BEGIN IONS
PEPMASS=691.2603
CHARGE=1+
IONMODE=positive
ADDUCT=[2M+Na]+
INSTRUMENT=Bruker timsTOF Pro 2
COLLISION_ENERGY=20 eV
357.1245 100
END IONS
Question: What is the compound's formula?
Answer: C17H22N2O3S
Question: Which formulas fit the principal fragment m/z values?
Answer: 357.1245 C17H22N2NaO3S+
